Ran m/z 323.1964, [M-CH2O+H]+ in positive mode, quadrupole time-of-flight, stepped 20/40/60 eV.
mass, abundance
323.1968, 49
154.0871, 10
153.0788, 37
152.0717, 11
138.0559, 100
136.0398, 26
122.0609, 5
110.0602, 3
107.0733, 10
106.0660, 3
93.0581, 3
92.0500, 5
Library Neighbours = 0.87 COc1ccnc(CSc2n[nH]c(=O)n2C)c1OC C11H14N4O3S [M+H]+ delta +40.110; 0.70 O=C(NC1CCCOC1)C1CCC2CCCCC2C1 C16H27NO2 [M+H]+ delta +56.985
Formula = C18H28N2O5
Precursor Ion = C17H27N2O4+
Smiles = COC(=O)C1CC2C(CCC(C)N2C(=O)C2CCCN(C(C)=O)C2)O1
